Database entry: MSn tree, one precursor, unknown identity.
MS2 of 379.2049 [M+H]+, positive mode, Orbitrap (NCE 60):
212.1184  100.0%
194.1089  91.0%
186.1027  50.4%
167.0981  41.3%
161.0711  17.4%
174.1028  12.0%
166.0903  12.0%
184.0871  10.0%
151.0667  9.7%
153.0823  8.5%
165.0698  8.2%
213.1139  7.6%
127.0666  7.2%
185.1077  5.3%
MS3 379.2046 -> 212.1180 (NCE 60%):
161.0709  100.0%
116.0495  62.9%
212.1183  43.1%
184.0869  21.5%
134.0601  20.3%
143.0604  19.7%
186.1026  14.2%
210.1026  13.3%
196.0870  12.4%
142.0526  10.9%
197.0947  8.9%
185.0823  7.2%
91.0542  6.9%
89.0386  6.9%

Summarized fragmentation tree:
C21H24FN6+ -(C8H10FN3)-> C13H14N3+
Formula: C21H23FN6
Smiles: Cc1nc(C2CC2)nc(N2CCN(c3nc4c(cc3C#N)CCC4)CC2)c1F
